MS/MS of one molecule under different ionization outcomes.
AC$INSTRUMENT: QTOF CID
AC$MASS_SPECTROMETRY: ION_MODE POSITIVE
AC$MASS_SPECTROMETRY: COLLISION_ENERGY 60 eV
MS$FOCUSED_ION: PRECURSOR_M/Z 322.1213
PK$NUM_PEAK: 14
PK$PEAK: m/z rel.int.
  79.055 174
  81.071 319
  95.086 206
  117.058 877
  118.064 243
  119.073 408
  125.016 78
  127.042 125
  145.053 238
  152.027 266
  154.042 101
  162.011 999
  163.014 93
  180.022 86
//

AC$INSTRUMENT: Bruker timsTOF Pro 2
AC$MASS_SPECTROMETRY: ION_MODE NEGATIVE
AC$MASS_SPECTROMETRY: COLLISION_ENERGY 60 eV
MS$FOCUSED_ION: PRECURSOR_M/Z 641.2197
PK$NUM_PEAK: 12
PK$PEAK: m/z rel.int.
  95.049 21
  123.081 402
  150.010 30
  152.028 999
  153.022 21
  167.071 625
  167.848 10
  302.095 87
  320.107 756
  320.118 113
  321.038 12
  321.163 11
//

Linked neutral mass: 321.1140 from 322.1213 as [M+H]+, 321.1135 from 641.2197 as [2M-H]-
{"formula": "C17H20ClNO3", "fragments": "from the [2M-H]- precursor, 320.107 C17H19ClNO3-; 302.095 C17H17ClNO2-; 167.071 C9H11O3-; 152.028 C8H7ClN-; 123.081 C8H11O-", "smiles": "O=C(O)C1CCC(CC(=O)N2CCc3cc(Cl)ccc32)CC1"}
